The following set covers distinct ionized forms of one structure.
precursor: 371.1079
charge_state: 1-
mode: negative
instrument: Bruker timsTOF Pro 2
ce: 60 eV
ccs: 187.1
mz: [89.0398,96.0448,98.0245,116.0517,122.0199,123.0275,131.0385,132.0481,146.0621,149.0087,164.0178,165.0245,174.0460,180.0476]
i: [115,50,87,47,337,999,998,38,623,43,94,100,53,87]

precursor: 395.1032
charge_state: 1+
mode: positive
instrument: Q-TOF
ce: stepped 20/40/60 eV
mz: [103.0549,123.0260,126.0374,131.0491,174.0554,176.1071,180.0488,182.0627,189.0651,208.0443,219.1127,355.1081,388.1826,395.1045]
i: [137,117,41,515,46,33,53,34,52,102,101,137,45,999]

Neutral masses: 372.1152 from 371.1079 as [M-H]-; 372.1140 from 395.1032 as [M+Na]+.
Which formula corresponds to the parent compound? C19H20N2O4S. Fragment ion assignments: from the [M+Na]+ precursor, 355.1081 C17H20N2NaO3S+, 208.0443 C10H10NO2S+, 131.0491 C9H7O+, 123.0260 C7H7S+, 103.0549 C8H7+. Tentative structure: CN1C(=O)CC(C(=O)NCCc2ccc(C(=O)O)cc2)C1c1cccs1.
